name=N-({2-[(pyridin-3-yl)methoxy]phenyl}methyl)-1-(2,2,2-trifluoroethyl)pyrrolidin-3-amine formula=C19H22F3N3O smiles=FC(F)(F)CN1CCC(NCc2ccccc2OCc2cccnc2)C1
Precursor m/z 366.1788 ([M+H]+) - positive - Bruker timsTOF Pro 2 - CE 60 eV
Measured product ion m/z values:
198.0918,3 | 196.0765,4 | 183.0685,9 | 180.0820,3 | 170.0969,6 | 168.0802,7 | 167.0738,13 | 155.0724,7 | 154.0658,12 | 92.0496,100 | 91.0542,4 | 65.0388,8
